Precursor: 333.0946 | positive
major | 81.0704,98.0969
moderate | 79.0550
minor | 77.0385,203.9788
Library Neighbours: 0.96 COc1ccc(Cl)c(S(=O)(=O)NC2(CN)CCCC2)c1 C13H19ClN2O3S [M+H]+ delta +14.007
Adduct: [M+H]+
Candidate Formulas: C9H17FN2O10 (+1.8 ppm), C13H20N2O4S2 (+2.6 ppm), C11H9FN10O2 (-6.2 ppm), C15H21ClO4S (+7.3 ppm), C13H14F6O3 (+7.9 ppm); 88 CHNOPSFCl formulas within 10 ppm
Formula: C13H20N2O4S2
Fragments: 98.0969 C6H12N+; 81.0704 C6H9+; 79.0550 C6H7+
Smiles: COC(=O)c1scc(C)c1S(=O)(=O)NC1(CN)CCCC1
Instrument: Bruker timsTOF Pro 2
Collision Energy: 40 eV
Ccs: 171.8
